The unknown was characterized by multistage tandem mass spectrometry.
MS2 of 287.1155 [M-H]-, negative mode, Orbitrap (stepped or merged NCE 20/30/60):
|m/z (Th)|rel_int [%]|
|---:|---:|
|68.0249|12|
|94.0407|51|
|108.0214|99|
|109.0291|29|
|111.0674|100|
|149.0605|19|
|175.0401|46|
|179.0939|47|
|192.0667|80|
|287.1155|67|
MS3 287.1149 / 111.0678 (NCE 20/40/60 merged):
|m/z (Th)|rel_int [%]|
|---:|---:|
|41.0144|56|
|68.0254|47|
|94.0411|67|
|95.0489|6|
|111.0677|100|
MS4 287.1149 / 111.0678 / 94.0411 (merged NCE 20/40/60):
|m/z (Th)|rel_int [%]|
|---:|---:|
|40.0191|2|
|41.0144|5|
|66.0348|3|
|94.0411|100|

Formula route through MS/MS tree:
C14H15N4O3-, minus C10H8O3 gives C4H7N4-, minus H3N gives C4H4N3-
1. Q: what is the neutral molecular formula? C14H16N4O3
2. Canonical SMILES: C(=O)(NC(C)c1ncn[nH]1)C1Oc2ccccc2OC1C
